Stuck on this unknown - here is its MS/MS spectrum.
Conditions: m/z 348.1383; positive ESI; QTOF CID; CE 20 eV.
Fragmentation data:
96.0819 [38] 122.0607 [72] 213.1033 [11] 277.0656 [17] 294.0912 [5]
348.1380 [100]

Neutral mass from [M+H]+: 348.1383 - 1.0073 = 347.1310 Da.
71 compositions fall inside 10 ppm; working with C17H21N3O3S (+1.9 ppm; RDBE 9).
Fragment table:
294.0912 C13H16N3O3S+, loss of C4H6
277.0656 C13H13N2O3S+, loss of C4H9N
213.1033 C13H13N2O+, loss of C4H9NO2S
122.0607 C7H8NO+, loss of C10H14N2O2S
96.0819 C6H10N+, loss of C11H12N2O3S
Substructure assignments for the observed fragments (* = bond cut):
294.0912 *NS(=O)(=O)c1ccc(NC(=O)c2ccc(C)n2C)cc1
277.0656 *S(=O)(=O)c1ccc(NC(=O)c2ccc(C)n2C)cc1
213.1033 *c1ccc(NC(=O)c2ccc(C)n2C)cc1
122.0607 *C(=O)c1ccc(C)n1C
Matched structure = N-{4-[(cyclopropylmethyl)sulfamoyl]phenyl}-1,5-dimethyl-1H-pyrrole-2-carboxamide, C17H21N3O3S, Cc1ccc(C(=O)Nc2ccc(S(=O)(=O)NCC3CC3)cc2)n1C
